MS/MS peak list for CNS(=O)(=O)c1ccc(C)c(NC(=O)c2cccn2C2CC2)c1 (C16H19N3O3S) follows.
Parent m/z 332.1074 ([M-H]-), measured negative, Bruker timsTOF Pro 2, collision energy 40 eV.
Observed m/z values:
66.0354 : 15 = C4H4N-
91.0306 : 18 = C5H3N2-
93.9971 : 21 = CH4NO2S-
131.0376 : 27 = C8H5NO-
145.0896 : 17
161.0719 : 50
180.0126 : 16 = C8H6NO2S-
199.0546 : 18 = C8H11N2O2S-
220.1004 : 34
225.0342 : 100 = C9H9N2O3S-
238.1121 : 38 = C15H14N2O-
239.0873 : 67
